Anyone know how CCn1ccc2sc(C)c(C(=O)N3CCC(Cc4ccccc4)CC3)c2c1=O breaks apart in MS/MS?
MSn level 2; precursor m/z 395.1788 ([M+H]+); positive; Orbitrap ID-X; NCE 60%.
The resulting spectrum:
#m/z	relative abundance (%)	label
220.0429	100	C11H10NO2S+
238.0534	86
210.0222	29
164.0165	17	C8H6NOS+
192.0115	11	C9H6NO2S+
176.0167	6	C9H6NOS+
192.0478	6	C10H10NOS+
